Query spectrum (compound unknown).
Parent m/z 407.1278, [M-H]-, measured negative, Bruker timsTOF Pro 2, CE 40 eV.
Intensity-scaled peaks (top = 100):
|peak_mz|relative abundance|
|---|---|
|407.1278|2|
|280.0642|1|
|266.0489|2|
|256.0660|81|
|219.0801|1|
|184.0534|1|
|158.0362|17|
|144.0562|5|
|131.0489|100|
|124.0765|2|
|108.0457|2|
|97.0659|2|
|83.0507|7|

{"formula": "C22H21ClN4O2", "smiles": "Cc1noc(C)c1CCC(=O)Nc1nc2ccccc2n1Cc1ccc(Cl)cc1"}
